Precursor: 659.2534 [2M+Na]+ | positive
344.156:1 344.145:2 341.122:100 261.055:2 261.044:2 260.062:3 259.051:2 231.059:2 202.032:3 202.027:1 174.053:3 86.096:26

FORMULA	C15H18N4O4
FRAGMENTS	341.122 C15H18N4NaO4+; 174.053 C8H9NNaO2+; 86.096 C5H12N+
GROUPS	amide, morpholine
SMILES	Cc1cc(C(=O)N2CCOC(C)C2c2nc(C3CC3)no2)on1
INSTRUMENT	Bruker timsTOF Pro 2
COLLISION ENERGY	40 eV
CCS	249.3
